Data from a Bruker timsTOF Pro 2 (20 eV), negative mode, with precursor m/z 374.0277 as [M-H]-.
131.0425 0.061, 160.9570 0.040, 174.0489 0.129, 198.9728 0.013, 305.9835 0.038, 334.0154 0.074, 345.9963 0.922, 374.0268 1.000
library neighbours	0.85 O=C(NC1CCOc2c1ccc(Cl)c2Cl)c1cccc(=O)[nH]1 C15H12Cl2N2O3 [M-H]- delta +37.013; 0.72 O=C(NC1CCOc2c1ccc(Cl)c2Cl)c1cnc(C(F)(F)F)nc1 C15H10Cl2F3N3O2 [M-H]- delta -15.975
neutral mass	375.0353
candidate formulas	C9H15Cl2N5O7 (+0.3 ppm), C15H13Cl2F2N3O2 (-0.8 ppm), C19H6F5NO2 (+8.3 ppm), C11H11F2N7O2S2 (-9.1 ppm); 158 CHNOPSFCl formulas within 10 ppm
formula	C15H13Cl2F2N3O2
fragments	345.9963 C13H8Cl2F2N3O2-; 334.0154 C15H10Cl2N3O2-; 305.9835 C13H6Cl2N3O2-; 160.9570 C6H3Cl2O-; 131.0425 C5H5F2N2-
smiles	Cn1ncc(C(=O)NC2CCOc3c2ccc(Cl)c3Cl)c1C(F)F
name	N-(7,8-dichloro-3,4-dihydro-2H-1-benzopyran-4-yl)-5-(difluoromethyl)-1-methyl-1H-pyrazole-4-carboxamide
